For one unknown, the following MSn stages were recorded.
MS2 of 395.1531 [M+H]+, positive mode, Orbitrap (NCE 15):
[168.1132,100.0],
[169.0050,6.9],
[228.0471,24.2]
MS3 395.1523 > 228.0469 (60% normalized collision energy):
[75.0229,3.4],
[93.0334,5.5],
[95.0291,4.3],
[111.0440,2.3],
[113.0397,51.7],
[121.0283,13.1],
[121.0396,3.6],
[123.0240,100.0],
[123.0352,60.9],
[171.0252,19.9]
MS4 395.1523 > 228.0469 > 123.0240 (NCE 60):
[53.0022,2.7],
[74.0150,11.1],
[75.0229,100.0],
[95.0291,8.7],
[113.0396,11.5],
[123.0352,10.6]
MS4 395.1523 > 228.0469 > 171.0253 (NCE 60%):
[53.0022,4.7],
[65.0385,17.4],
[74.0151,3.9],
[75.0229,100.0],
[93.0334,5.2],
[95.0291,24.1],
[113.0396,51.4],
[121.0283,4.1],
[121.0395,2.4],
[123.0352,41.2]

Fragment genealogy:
C18H21F2N4O4+ -(C8H13N3O)-> C10H8F2NO3+ -(C3H4FNO2)-> C7H4FO+
C18H21F2N4O4+ -(C8H13N3O)-> C10H8F2NO3+ -(C2H3NO)-> C8H5F2O2+
Q: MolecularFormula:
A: C18H20F2N4O4
Q: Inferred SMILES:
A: Cc1noc(C2CCN(C(=O)CNC(=O)c3ccccc3OC(F)F)CC2)n1
